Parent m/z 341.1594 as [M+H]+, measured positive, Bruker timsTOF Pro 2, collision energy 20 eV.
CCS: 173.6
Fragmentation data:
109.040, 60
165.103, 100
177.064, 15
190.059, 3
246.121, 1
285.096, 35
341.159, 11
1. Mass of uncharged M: 340.1511
2. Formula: C16H19F3N4O
3. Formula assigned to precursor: C16H20F3N4O+
4. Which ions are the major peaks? 285.096 C12H12F3N4O+, 177.064 C7H8F3N2+, 165.103 C9H13N2O+, 109.040 C5H5N2O+
5. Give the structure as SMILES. Cc1cc(C(=O)N(CC(F)(F)F)c2ccccn2)nn1C(C)(C)C
